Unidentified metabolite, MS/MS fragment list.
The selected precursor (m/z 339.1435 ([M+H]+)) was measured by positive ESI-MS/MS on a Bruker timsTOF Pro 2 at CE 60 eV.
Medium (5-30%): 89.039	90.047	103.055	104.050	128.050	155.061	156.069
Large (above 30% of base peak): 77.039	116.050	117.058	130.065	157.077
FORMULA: C16H17F3N4O
SMILES: NC(=O)C1CN(Cc2ccn(-c3ccccc3)n2)CC1C(F)(F)F
